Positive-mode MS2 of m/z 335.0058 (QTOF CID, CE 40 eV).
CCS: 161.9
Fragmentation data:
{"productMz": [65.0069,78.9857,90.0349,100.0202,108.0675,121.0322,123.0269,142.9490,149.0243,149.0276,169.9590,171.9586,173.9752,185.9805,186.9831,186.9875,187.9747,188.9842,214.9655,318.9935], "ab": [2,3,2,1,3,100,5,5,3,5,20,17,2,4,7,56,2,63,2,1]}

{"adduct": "[M+H]+", "formula": "C11H15BrN2O3S", "smiles": "Cc1nc(NC(=O)CCCS(C)(=O)=O)ccc1Br"}
